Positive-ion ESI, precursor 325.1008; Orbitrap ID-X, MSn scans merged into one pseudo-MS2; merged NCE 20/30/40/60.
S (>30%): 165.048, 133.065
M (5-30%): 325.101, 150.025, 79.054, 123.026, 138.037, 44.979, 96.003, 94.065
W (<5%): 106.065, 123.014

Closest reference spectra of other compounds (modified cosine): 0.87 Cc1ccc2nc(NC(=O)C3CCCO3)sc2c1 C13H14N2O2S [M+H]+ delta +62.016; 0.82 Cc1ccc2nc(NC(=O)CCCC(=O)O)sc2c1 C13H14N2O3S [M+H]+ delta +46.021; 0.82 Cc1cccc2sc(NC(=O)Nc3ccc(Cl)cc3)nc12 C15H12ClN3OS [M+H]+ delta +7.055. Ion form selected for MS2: [M+H]+. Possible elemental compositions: C18H16N2O2S (+0.8 ppm), C10H17F5N2O2S (+1.3 ppm), C10H20N4O4S2 (+2.9 ppm), C15H14F2N2O4 (+4.2 ppm); 40 CHNOPSFCl formulas within 5 ppm. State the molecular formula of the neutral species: C18H16N2O2S. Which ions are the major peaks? 165.048 C8H9N2S+; 150.025 C7H6N2S+; 133.065 C9H9O+; 106.065 C7H8N+; 79.054 C6H7+. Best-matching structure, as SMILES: Cc1ccc2nc(NC(=O)Cc3ccc4c(c3)CCO4)sc2c1.
